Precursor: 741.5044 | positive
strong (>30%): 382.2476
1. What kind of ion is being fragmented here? [2M+Na]+
2. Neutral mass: 359.2573
3. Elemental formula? C21H33N3O2
4. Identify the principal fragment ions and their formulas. 382.2476 C21H33N3NaO2+
5. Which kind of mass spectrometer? Bruker timsTOF Pro 2
6. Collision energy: 20 eV
7. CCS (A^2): 280.3
